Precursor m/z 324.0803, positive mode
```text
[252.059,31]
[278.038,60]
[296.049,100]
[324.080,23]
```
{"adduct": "[M+H]+", "neutral_mass": "323.0728", "candidate_formulas": "C9H15ClFN7OS (-0.3 ppm), C17H13N3O2S (+0.5 ppm), C25H9N (-1.5 ppm), C11H19Cl2N5S (-2.5 ppm), C15H18NO3PS (-4.6 ppm); 34 CHNOPSFCl formulas within 5 ppm", "formula": "C17H13N3O2S", "fragments": "296.049 C15H10N3O2S+; 278.038 C15H8N3OS+; 252.059 C14H10N3S+", "smiles": "CCOC(=O)c1sc2nccc3c2c1N=CN3c1ccccc1", "instrument": "Orbitrap ID-X", "collision_energy": "NCE 30"}
